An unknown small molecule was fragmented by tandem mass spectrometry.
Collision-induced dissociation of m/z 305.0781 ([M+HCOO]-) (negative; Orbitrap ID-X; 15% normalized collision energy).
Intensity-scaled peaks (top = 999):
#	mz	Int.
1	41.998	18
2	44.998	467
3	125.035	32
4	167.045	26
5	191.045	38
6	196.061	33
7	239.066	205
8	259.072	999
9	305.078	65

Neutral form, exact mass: 260.0808. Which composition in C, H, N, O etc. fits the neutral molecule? C10H13FN2O5. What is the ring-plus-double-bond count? 5. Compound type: Pyrimidine nucleosides / Pyrimidine 2-deoxyribonucleosides. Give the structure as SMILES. Cc1cn(C2OC(CO)C(O)C2F)c(=O)[nH]c1=O. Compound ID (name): Clevudine.
